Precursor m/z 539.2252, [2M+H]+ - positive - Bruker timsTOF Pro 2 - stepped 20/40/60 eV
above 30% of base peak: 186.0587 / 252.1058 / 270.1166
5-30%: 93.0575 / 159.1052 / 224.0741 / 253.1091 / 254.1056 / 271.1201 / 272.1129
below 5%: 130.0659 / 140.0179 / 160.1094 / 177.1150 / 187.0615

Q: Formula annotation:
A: C13H19NO3S
Q: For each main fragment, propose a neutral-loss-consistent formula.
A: 270.1166 C13H20NO3S+, 252.1058 C13H18NO2S+, 224.0741 C11H14NO2S+, 186.0587 C8H12NO2S+, 159.1052 C11H13N+, 93.0575 C6H7N+
Q: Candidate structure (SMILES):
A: CCS(=O)(=O)c1ccc(NC2CCCC2O)cc1
